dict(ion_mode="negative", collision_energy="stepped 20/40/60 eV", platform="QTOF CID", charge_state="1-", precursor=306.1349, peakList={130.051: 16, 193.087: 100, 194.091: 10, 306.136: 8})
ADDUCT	[M-H]-
FORMULA	C16H21NO5
NAME	4-[3-(4-ethoxyphenyl)propanoyl]morpholine-3-carboxylic acid
SMILES	CCOc1ccc(CCC(=O)N2CCOCC2C(=O)O)cc1
